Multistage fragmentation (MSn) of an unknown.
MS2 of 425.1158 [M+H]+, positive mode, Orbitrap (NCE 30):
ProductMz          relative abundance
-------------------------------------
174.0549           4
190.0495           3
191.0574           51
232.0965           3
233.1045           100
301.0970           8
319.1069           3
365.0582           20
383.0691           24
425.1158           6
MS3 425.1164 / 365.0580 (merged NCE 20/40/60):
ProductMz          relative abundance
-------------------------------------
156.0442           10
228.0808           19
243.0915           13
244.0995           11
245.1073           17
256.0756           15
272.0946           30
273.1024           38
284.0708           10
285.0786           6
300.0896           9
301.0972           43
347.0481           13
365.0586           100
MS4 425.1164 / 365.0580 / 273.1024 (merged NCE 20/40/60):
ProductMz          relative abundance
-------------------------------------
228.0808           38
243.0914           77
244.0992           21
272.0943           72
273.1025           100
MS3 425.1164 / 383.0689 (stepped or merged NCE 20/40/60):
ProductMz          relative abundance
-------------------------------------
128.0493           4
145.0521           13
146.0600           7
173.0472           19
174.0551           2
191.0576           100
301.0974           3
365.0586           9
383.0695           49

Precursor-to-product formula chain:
C22H21N2O5S+, minus C3H8O gives C19H13N2O4S+
C22H21N2O5S+, minus C3H6 gives C19H15N2O5S+
1. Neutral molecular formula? C22H20N2O5S
2. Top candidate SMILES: Cc1oc2ccc(NS(=O)(=O)c3cccc4cccnc34)cc2c1C(=O)OC(C)C
